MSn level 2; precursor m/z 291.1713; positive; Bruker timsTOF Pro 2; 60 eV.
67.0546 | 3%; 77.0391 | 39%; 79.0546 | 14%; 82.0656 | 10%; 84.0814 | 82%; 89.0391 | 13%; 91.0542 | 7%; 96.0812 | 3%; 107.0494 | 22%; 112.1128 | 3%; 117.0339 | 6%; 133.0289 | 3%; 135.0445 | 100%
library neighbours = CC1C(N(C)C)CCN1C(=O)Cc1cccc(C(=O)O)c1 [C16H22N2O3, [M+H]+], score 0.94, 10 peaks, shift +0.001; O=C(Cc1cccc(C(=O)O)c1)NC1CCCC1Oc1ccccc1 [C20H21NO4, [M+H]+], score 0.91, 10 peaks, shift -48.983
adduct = [M+H]+
formula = C16H22N2O3
precursor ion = C16H23N2O3+
groups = carboxylic acid; amide; tertiary amine; benzene ring
smiles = CN(C)CC1(NC(=O)Cc2cccc(C(=O)O)c2)CCC1
